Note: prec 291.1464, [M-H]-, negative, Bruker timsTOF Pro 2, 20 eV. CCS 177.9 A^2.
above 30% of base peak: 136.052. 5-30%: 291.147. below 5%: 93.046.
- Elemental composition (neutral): C14H20N4O3
- What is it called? 5-{[(2,2-dimethyloxan-4-yl)carbamoyl]amino}pyridine-2-carboxamide
- In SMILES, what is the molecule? CC1(C)CC(NC(=O)Nc2ccc(C(N)=O)nc2)CCO1
